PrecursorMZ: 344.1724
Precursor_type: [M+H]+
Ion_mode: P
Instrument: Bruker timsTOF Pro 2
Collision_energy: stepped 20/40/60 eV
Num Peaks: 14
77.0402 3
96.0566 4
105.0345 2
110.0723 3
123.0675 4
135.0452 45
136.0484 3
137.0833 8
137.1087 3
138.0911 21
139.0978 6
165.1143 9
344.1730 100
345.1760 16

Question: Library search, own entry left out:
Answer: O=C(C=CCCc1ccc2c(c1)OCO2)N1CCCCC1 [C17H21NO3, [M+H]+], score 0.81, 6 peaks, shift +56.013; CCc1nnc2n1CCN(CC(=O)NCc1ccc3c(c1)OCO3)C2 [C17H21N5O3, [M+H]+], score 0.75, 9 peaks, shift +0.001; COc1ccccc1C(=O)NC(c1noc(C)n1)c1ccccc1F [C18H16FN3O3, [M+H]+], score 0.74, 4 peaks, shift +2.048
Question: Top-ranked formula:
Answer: C17H21N5O3
Question: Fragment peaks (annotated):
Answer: 165.1143 C8H13N4+, 137.0833 C6H9N4+, 135.0452 C8H7O2+, 123.0675 C5H7N4+, 96.0566 C4H6N3+
Question: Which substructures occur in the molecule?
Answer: amide; tertiary amine; benzene ring
Question: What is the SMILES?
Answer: Cc1nnc2n1CCN(C(C)C(=O)NCc1ccc3c(c1)OCO3)C2
Question: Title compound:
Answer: N-[(1,3-dioxaindan-5-yl)methyl]-2-{3-methyl-5H,6H,7H,8H-[1,2,4]triazolo[4,3-a]pyrazin-7-yl}propanamide
